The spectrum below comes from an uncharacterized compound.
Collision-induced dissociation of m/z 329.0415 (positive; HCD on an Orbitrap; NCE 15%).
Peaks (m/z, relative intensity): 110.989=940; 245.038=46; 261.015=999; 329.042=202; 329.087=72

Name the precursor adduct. [M+H]+. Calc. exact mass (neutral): 328.0340. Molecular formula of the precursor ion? C16H13N2O2S2+. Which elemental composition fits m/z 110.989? C5H3OS+. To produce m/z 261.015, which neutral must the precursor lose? C4H4O. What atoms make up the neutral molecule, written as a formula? C16H12N2O2S2. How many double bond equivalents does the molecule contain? 12. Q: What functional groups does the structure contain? amide; furan; thiophene. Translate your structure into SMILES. O=C(c1cccs1)N1N=C(c2cccs2)CC1c1ccco1.
